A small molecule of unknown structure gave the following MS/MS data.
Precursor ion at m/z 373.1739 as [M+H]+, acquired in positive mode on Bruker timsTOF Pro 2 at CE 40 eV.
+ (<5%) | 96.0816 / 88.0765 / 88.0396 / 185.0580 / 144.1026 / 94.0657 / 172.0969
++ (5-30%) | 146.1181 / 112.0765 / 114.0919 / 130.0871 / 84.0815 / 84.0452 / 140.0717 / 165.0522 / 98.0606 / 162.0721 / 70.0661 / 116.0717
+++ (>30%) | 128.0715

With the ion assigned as [M+H]+, the free molecule has mass 373.1739 - 1.0073 = 372.1666.
Mass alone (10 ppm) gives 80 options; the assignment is C18H23F3N2O3, error +1.5 ppm, RDBE 7.
Peak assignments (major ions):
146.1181 C7H16NO2+, loss of C11H8F3NO
130.0871 C6H12NO2+, loss of C12H12F3NO
128.0715 C6H10NO2+, loss of C12H14F3NO
114.0919 C6H12NO+, loss of C12H12F3NO2
112.0765 C6H10NO+, loss of C12H14F3NO2
84.0815 C5H10N+, loss of C13H14F3NO3
84.0452 C4H6NO+, loss of C14H18F3NO2
What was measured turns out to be COCC1CN(C(=O)NC2CC2c2ccccc2C(F)(F)F)CC(C)O1, i.e. C18H23F3N2O3.
